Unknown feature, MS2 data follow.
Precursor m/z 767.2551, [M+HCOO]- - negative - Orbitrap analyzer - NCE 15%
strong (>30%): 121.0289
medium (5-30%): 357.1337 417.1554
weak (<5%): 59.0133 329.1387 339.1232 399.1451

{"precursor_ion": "C39H43O16-", "diagnostic_ions": "59.0133 = acetate or sugar cross-ring ion", "formula": "C38H42O14", "np_class": "Terpenoids / Diterpenoids", "groups": "ester; ketone; alcohol; benzene ring; epoxide", "name": "Kansuinine B", "smiles": "C=C1C(OC(=O)c2ccccc2)C(O)C(=O)C(C)(C)C2OC2C(C)C(=O)C2(OC(C)=O)C(C1OC(=O)c1ccccc1)C(OC(C)=O)C(C)(O)C2O", "reported_from": "Euphorbia kansui"}
